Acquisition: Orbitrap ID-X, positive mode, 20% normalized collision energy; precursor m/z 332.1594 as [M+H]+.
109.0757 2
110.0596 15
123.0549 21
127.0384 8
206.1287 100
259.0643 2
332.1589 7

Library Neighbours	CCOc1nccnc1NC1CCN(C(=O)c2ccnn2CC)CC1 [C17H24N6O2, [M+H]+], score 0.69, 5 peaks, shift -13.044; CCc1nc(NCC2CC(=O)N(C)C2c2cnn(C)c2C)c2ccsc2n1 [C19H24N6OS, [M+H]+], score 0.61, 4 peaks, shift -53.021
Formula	C17H21N3O4
Smiles	Cc1cc(C(=O)N2CCC(Oc3cc(C)oc(=O)c3)CC2)n(C)n1
